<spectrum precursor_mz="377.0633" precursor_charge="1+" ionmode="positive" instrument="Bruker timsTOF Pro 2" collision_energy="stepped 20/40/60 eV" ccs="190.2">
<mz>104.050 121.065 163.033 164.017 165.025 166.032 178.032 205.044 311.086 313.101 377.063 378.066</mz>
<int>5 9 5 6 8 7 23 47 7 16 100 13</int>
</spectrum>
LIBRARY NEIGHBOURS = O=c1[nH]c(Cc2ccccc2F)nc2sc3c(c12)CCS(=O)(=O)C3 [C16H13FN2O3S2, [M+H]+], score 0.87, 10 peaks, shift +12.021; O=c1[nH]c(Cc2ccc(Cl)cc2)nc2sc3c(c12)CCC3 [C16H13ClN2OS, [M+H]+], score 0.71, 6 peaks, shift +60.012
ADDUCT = [M+H]+
NEUTRAL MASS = 376.0551
CANDIDATE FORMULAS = C9H18ClFN6O3S2 (+1.6 ppm), C17H16N2O4S2 (+2.3 ppm), C17H16F4OS2 (-4.9 ppm), C10H19ClFN4O4PS (+6.1 ppm); 190 CHNOPSFCl formulas within 10 ppm
FORMULA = C17H16N2O4S2
FRAGMENTS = 313.101 C17H17N2O2S+; 311.086 C17H15N2O2S+; 205.044 C10H9N2OS+; 163.033 C8H7N2S+; 121.065 C8H9O+
SMILES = COc1cccc(Cc2nc3sc4c(c3c(=O)[nH]2)CCS(=O)(=O)C4)c1
